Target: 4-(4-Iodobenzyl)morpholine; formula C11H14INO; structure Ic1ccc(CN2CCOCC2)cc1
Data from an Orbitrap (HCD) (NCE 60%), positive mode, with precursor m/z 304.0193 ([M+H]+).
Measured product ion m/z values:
- 216.951 | 999 C7H6I+
- 90.046 | 523 C7H6+
- 89.038 | 68 C7H5+
- 66.046 | 30 C5H6+
